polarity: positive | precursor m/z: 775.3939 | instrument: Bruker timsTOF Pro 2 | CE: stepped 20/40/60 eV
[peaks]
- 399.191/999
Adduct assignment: [2M+Na]+
How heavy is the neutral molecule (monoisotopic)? 376.2012
Q: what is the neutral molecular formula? C21H24N6O
Proposed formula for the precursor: C42H48N12NaO2+
Unsaturation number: 13
